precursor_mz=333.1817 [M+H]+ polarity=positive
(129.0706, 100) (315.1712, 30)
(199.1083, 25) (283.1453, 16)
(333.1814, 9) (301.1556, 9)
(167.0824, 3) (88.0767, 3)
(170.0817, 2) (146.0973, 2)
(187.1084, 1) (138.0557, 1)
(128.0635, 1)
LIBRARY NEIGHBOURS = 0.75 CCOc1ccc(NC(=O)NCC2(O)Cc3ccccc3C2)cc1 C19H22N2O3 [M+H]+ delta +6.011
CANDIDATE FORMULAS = C18H24N2O4 (+2.5 ppm), C16H29O5P (-2.5 ppm), C17H29ClO4 (-3.1 ppm), C14H28F3O3P (+4.8 ppm); 36 CHNOPSFCl formulas within 10 ppm
FORMULA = C18H24N2O4
SMILES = COCCN1CC(C(=O)NCC2(O)Cc3ccccc3C2)CC1=O
INSTRUMENT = Bruker timsTOF Pro 2
COLLISION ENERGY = 20 eV
CCS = 184.8
